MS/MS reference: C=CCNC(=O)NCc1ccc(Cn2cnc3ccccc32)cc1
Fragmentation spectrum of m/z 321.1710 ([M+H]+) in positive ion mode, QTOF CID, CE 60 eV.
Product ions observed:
* 120.081 = 26 = C8H10N+
* 119.073 = 14 = C8H9N+
* 119.062 = 7 = C7H7N2+
* 118.065 = 8 = C8H8N+
* 105.058 = 4 = C7H7N+
* 103.055 = 14 = C8H7+
* 93.070 = 63 = C7H9+
* 92.049 = 3
* 91.055 = 100 = C7H7+
* 80.050 = 6
* 79.055 = 3 = C6H7+
* 77.039 = 73 = C6H5+
CCS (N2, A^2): 178.2
